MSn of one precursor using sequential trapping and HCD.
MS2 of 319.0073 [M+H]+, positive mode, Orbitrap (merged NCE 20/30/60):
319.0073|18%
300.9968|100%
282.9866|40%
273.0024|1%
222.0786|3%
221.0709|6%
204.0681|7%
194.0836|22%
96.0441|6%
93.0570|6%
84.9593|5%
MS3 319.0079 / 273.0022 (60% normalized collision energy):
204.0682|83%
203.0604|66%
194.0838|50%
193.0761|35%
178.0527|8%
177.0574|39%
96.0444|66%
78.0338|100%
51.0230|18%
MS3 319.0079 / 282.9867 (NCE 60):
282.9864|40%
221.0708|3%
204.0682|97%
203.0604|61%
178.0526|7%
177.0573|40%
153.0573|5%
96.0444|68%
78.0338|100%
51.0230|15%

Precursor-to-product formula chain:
C14H12BrN2O2+, minus CH2O2 gives C13H10BrN2+
C14H12BrN2O2+, minus H4O2 gives C14H8BrN2+
Question: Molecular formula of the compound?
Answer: C14H11BrN2O2
Question: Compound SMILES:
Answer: O=C1Nc2ccc(Br)cc2C1(O)Cc1ccccn1
